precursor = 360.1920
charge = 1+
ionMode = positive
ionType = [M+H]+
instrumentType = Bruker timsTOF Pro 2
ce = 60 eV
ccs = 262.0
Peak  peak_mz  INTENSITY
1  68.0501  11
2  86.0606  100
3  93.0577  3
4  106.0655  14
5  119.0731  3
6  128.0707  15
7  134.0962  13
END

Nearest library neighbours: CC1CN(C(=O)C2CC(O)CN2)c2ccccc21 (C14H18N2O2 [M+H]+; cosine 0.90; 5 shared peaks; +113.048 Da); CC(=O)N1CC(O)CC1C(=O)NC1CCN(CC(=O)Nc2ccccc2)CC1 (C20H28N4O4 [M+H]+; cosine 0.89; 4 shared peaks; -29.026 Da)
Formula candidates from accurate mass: C19H25N3O4 (+0.6 ppm), C15H29F3NO3P (+2.8 ppm), C10H24F3N9S (+5.5 ppm), C17H24F3N3O2 (+7.4 ppm); 49 CHNOPSFCl formulas within 10 ppm
Which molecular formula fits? C19H25N3O4
Deduced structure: CC(=O)N1CC(O)CC1C(=O)NC(C)C(=O)N1c2ccccc2CC1C
